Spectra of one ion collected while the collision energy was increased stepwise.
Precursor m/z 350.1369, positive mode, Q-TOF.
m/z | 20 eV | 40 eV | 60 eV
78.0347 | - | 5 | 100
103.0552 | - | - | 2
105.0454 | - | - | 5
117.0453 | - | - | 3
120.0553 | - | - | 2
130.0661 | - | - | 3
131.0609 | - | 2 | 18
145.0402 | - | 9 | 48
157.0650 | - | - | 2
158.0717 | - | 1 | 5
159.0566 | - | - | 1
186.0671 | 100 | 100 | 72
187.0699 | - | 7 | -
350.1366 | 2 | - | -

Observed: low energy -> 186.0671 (C10H8N3O+) base peak; high energy -> 78.0347 (C5H4N+) base peak.
ADDUCT: [M+H]+
FRAGMENTS: 186.0671 C10H8N3O+; 78.0347 C5H4N+
FORMULA: C17H15N7O2
SMILES: Cc1ccc(-c2nnc(NC(=O)c3cnn(-c4ccccn4)c3C)[nH]2)o1
